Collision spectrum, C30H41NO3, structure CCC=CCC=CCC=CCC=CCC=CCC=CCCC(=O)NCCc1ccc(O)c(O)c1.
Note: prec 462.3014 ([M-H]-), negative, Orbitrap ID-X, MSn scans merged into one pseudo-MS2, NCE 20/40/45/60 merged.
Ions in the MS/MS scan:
462.3001(100)[C30H40NO3-] 123.0450(56)[C7H7O2-] 394.1253(41) 134.0372(20)[C8H6O2-] 122.0371(13)[C7H6O2-] 58.0294(6)[C2H4NO-] 95.0501(6)[C6H7O-] 135.0450(5)[C8H7O2-] 178.0506(4)[C9H8NO3-] 152.0713(3)[C8H10NO2-] 41.0031(3)[C2HO-] 310.0679(2) 41.9982(2)[CNO-] 121.0293(2)[C7H5O2-]
